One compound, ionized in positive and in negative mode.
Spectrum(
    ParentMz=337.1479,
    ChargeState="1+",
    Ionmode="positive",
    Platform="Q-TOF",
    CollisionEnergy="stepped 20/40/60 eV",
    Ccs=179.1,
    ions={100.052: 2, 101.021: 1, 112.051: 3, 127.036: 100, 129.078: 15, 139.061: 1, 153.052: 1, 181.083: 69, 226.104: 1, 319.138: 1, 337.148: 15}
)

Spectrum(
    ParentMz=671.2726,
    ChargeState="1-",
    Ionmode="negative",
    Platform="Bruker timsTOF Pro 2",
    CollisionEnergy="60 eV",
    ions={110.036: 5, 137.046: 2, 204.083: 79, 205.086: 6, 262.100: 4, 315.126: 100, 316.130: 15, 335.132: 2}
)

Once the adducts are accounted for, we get 336.1406 from 337.1479 as [M+H]+; 336.1399 from 671.2726 as [2M-H]-.
Anyone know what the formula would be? C16H18F2N4O2
Note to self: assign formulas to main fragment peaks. from the [2M-H]- precursor, 315.126 C16H16FN4O2-, 204.083 C12H11FNO-, 110.036 C4H4N3O-
Assigned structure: O=C(NCCc1n[nH]c(=O)[nH]1)C1(c2ccc(F)cc2F)CCCC1
Compound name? 1-(2,4-difluorophenyl)-N-[2-(5-oxo-4,5-dihydro-1H-1,2,4-triazol-3-yl)ethyl]cyclopentane-1-carboxamide
